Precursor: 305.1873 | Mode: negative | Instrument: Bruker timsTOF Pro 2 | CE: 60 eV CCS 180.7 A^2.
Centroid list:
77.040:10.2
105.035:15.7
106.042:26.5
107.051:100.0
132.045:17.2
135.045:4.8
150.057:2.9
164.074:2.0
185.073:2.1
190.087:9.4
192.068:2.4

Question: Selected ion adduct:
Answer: [M-H]-
Question: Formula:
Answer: C17H26N2O3
Question: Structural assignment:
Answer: c1cc(C)cc(C(=O)NCC2CN(CC(C)C)CCO2)c1O
